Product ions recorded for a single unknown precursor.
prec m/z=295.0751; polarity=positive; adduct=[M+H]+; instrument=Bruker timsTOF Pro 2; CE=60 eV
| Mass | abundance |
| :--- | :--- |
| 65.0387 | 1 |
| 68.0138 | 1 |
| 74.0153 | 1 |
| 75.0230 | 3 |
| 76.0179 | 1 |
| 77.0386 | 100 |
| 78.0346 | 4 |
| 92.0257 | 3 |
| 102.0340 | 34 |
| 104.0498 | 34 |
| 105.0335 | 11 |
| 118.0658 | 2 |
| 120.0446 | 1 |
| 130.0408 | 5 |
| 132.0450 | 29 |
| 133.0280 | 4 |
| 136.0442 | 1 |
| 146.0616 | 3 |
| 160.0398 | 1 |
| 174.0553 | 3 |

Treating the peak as [M+H]+ leaves a neutral of 295.0751 - 1.0073 = 294.0678 Da.
57 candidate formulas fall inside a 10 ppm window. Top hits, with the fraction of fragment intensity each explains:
C11H8F2N6O2 +0.5 ppm, 100%
C12H12FN4O2P -1.2 ppm, 100%
C13H14N2O4S +1.3 ppm, 100%
C13H12ClFN4O -1.8 ppm, 100%
C8H9F3N6O3 -3.4 ppm, 100%
Equally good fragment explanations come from C13H14N2O4S and C11H8F2N6O2. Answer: C13H14N2O4S, with +1.3 ppm error and RDBE 8.
Subformula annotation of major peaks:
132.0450 C8H6NO+, loss of C5H9NO3S
104.0498 C7H6N+, loss of C6H9NO4S
102.0340 C7H4N+, loss of C6H11NO4S
78.0346 C5H4N+, loss of C8H11NO4S
77.0386 C6H5+, loss of C7H10N2O4S; phenyl
Portions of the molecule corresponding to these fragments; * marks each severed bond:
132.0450 *Cc1noc2ccccc12
Taken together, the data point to 2-(1,2-benzoxazol-3-yl)-N-(1,1-dioxo-1lambda6-thiolan-3-yl)acetamide (C13H14N2O4S; O=C(Cc1noc2ccccc12)NC1CCS(=O)(=O)C1).
